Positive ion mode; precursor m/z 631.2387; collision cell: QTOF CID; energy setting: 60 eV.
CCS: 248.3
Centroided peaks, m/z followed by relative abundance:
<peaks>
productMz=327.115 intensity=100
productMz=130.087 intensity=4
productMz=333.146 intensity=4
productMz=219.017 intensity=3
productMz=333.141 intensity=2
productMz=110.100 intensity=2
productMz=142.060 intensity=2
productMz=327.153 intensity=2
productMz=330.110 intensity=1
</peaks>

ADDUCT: [2M+Na]+
NEUTRAL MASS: 304.1245
FORMULA: C16H20N2O2S
PRECURSOR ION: C32H40N4NaO4S2+
SMILES: CCc1cnc(C(C)NC(=O)Cc2ccccc2OC)s1
